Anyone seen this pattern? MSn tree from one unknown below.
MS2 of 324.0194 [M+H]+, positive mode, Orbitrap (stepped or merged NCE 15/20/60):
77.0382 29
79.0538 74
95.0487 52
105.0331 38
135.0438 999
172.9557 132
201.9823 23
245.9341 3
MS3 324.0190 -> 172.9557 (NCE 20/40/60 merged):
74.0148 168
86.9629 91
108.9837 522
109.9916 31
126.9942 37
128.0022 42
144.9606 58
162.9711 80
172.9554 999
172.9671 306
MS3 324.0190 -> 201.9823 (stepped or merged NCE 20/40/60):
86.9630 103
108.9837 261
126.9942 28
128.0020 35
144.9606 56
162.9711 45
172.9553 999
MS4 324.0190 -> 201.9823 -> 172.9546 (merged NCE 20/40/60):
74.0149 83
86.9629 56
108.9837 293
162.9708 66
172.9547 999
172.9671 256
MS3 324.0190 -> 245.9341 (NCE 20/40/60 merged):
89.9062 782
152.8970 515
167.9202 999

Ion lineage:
C15H12Cl2NO3+ -(C8H9NO2)-> C7H3Cl2O+
C15H12Cl2NO3+ -(C7H6O2)-> C8H6Cl2NO+ -(CH3N)-> C7H3Cl2O+
Anyone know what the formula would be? C15H11Cl2NO3
Which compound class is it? Benzoic acids and derivatives
What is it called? Alda-1
Putative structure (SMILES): O=C(NCc1ccc2c(c1)OCO2)c1c(Cl)cccc1Cl
